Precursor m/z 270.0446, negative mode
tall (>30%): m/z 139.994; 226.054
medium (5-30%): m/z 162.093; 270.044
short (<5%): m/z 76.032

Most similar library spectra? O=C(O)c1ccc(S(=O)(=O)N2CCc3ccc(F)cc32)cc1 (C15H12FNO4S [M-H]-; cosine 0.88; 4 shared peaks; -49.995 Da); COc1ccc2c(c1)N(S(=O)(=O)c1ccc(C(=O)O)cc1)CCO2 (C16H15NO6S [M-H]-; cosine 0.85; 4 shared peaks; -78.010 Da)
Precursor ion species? [M-H]-
Which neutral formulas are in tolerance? C11H13NO5S (+1.6 ppm), C12H15ClNO2P (-3.8 ppm), C9H10FN5O2S (-7.6 ppm), C9H16ClFNO3P (-8.0 ppm); 32 CHNOPSFCl formulas within 10 ppm
What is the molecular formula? C11H13NO5S
Fragment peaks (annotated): 226.054 C10H12NO3S-; 139.994 C6H4O2S-
What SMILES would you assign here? CN(C)C(=O)CS(=O)(=O)c1ccc(C(=O)O)cc1
What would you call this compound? 4-[(dimethylcarbamoyl)methanesulfonyl]benzoic acid
Instrument: Bruker timsTOF Pro 2
Collision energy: 20 eV
CCS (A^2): 161.8
